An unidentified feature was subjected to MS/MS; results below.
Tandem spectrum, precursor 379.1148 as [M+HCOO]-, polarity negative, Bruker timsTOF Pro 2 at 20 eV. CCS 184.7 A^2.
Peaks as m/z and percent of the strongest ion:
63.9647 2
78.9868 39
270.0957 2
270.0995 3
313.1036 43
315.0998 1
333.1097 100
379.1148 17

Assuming [M+HCOO]-, what neutral mass results? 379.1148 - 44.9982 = 334.1166 Da.
formula_candidates=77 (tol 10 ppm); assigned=C14H20F2N2O3S; error=+1.0 ppm; rdbe=5
Top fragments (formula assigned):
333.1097 C14H19F2N2O3S-, loss of formic acid from the adduct (CH2O2)
78.9868 CH3O2S-, loss of C14H18F2N2O3
Structural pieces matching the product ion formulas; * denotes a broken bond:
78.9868 *S(C)(=O)=O
So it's CCC(NC(=O)NCCCS(C)(=O)=O)c1cc(F)ccc1F, which fits C14H20F2N2O3S.
